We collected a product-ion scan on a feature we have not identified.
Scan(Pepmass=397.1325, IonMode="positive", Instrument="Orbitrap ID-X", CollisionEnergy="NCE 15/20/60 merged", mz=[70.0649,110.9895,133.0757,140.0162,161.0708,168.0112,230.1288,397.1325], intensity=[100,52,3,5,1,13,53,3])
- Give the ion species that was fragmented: [M+H]+
- What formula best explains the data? C20H20N4O3S
- Identify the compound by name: N-(2-{2-[3-(3-METHYLPHENYL)-1,2,4-OXADIAZOL-5-YL]PYRROLIDIN-1-YL}-2-OXOETHYL)THIOPHENE-2-CARBOXAMIDE
- Best-matching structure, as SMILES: Cc1cccc(-c2noc(C3CCCN3C(=O)CNC(=O)c3cccs3)n2)c1
